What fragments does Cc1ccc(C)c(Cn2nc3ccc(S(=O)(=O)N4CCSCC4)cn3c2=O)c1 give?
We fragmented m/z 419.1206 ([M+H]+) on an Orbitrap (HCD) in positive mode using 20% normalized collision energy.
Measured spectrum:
<productMz>119.0849 313.0422 341.1236 419.1199</productMz>
<I>100 47 6 38</I>
